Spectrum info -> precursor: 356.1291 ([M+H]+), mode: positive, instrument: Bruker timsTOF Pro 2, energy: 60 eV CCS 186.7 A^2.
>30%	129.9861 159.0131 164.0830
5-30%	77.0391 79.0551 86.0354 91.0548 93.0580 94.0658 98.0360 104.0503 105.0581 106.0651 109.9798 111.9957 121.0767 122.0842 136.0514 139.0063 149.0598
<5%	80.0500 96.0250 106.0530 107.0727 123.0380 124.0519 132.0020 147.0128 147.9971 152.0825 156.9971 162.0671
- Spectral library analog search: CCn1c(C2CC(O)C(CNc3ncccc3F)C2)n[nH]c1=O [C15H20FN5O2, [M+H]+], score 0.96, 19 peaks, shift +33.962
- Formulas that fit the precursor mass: C15H19ClFN5O2 (+2.0 ppm), C9H20F3N3O8 (+4.4 ppm), C16H22FN3OS2 (+8.4 ppm), C17H22FNO4S (-10.0 ppm); 79 CHNOPSFCl formulas within 10 ppm
- Which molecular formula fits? C15H19ClFN5O2
- Assign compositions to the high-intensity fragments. 159.0131 C6H5ClFN2+; 147.0128 C5H5ClFN2+; 132.0020 C5H4ClFN+; 129.9861 C5H2ClFN+; 96.0250 C5H3FN+; 86.0354 C2H4N3O+; 80.0500 C5H6N+; 77.0391 C6H5+
- Present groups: alcohol; pyridine; aryl fluoride; aryl chloride
- Which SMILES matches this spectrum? CCn1c(C2CC(O)C(CNc3ncc(Cl)cc3F)C2)n[nH]c1=O
